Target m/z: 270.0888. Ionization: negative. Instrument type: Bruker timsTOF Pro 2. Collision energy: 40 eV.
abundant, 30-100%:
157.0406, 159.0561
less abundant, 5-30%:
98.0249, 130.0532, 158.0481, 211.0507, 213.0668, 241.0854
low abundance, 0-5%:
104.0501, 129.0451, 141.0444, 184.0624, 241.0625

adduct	[M-H]-
candidate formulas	C14H13N3O3 (+1.4 ppm), C10H17F3NO2P (+4.3 ppm), C11H20ClF2NS (-4.5 ppm); 25 CHNOPSFCl formulas within 10 ppm
formula	C14H13N3O3
fragments	241.0854 C13H11N3O2-; 159.0561 C9H7N2O-; 157.0406 C9H5N2O-; 130.0532 C8H6N2-; 98.0249 C4H4NO2-
smiles	O=C1CC(C(=O)Nc2ccc(-c3cnco3)cc2)CN1
name	N-[4-(1,3-oxazol-5-yl)phenyl]-5-oxopyrrolidine-3-carboxamide
